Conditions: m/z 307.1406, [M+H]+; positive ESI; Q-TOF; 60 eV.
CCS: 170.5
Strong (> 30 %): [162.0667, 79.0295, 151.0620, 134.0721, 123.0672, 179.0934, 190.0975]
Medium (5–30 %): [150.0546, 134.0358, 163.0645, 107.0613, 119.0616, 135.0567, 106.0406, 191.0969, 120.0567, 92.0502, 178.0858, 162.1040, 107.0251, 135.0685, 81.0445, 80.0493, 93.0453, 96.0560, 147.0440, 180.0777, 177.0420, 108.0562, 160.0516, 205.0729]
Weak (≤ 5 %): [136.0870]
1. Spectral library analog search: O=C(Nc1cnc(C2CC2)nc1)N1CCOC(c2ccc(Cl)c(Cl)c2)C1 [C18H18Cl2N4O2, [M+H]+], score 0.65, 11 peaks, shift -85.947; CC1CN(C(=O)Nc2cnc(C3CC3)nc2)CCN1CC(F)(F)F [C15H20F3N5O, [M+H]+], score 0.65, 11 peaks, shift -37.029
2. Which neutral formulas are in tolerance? C14H18N4O4 (+1.7 ppm), C16H25Cl2F (+5.2 ppm), C16H22ClF3 (-9.4 ppm); 28 CHNOPSFCl formulas within 10 ppm
3. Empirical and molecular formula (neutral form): C14H18N4O4
4. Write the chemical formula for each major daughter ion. 179.0934 C8H11N4O+, 162.0667 C8H8N3O+, 134.0721 C7H8N3+
5. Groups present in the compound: carboxylic acid, amide, pyridine, imidazole
6. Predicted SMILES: CCn1c(=O)n(CC)c2nc(NC(=O)CCC(=O)O)ccc21
